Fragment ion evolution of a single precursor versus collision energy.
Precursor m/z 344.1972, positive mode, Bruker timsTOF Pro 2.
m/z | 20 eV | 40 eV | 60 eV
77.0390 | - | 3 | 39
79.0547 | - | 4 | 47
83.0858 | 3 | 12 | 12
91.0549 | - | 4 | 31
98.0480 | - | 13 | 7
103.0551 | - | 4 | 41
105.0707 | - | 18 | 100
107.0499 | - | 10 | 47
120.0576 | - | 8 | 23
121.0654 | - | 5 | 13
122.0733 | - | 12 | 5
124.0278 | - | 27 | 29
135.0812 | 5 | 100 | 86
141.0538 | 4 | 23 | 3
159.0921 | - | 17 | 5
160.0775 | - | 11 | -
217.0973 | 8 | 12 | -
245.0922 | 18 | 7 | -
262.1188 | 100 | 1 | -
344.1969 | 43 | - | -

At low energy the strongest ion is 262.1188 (C13H16N3O3+), but at high energy 105.0707 (C8H9+) outgrows it.
Question: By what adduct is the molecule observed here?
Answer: [M+H]+
Question: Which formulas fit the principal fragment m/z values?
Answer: 262.1188 C13H16N3O3+, 245.0922 C13H13N2O3+, 217.0973 C12H13N2O2+, 159.0921 C10H11N2+, 135.0812 C9H11O+, 124.0278 C5H4N2O2+, 122.0733 C6H8N3+, 121.0654 C8H9O+
Question: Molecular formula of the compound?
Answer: C19H25N3O3
Question: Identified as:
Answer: N-cyclohexyl-2-{5-[(2-ethylphenoxy)methyl]-1,2,4-oxadiazol-3-yl}acetamide
Question: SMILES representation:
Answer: CCc1ccccc1OCc1nc(CC(=O)NC2CCCCC2)no1
